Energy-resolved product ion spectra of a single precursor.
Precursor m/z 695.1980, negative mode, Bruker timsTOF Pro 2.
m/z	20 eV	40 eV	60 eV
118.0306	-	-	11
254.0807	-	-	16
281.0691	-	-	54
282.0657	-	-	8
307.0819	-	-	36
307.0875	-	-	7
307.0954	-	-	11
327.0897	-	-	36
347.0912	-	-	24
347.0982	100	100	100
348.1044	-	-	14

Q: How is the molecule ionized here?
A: [2M-H]-
Q: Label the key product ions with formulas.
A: 327.0897 C16H12FN4O3-
Q: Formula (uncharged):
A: C16H14F2N4O3
Q: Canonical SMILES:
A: Cn1nc(-c2ccco2)cc1NC(=O)c1ccc(OCC(F)F)nc1
